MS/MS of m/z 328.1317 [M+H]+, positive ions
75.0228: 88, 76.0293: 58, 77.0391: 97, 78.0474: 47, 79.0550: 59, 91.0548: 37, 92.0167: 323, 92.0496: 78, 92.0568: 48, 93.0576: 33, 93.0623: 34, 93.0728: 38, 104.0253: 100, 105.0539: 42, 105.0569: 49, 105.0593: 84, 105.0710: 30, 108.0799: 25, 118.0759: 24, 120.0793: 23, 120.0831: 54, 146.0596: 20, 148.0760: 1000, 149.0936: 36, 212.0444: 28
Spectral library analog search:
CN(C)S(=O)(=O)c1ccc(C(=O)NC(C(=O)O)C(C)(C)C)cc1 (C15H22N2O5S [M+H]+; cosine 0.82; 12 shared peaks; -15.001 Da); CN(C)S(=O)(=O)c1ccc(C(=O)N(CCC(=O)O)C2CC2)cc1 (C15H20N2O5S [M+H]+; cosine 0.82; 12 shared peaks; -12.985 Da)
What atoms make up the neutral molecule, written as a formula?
C14H21N3O4S
Main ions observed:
148.0760 C9H10NO+, 92.0496 C6H6N+, 92.0167 C2H6NOS+, 79.0550 C6H7+, 78.0474 C6H6+, 77.0391 C6H5+, 76.0293 C6H4+, 75.0228 C6H3+
Which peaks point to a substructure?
77.0391 = phenyl
Proposed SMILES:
CCNC(=O)C(C)NC(=O)c1ccc(S(=O)(=O)N(C)C)cc1
Instrument:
Bruker timsTOF Pro 2
Collision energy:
60 eV
CCS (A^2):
183.7
